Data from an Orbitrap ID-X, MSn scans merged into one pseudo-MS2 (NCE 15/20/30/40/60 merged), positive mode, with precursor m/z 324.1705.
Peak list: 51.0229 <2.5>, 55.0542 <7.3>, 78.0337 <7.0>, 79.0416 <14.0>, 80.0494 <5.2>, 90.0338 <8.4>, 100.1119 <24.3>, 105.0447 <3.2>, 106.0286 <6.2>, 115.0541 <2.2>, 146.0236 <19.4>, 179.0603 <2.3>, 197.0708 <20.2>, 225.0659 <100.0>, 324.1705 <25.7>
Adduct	[M+H]+
Neutral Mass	323.1634
Fragments	225.0659 C13H9N2O2+; 197.0708 C12H9N2O+; 100.1119 C6H14N+
Formula	C19H21N3O2
Rdbe	11
Groups	amide, benzene ring, pyridine
Smiles	O=C(Nc1ccccc1C(=O)N1CCCCCC1)c1ccncc1
